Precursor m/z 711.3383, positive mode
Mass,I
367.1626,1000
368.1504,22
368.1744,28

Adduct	[2M+Na]+
Formula	C19H24N2O4
Instrument	Bruker timsTOF Pro 2
Collision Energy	40 eV
Ccs	262.1
